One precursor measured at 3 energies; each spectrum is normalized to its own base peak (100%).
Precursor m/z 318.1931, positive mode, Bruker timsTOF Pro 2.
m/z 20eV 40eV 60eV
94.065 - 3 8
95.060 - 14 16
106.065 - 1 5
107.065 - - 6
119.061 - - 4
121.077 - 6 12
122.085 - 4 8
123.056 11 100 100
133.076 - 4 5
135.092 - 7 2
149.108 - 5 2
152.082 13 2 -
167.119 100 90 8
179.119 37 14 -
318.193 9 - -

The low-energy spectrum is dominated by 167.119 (C9H15N2O+), the high-energy spectrum by 123.056 (C6H7N2O+).
Q: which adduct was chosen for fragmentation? [M+H]+. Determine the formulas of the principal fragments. 179.119 C10H15N2O+; 167.119 C9H15N2O+; 152.082 C7H10N3O+; 123.056 C6H7N2O+; 121.077 C7H9N2+; 95.060 C5H7N2+. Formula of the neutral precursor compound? C16H23N5O2. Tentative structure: CCc1cc(C(=O)NCC2CCCOC2c2ccnn2C)[nH]n1.
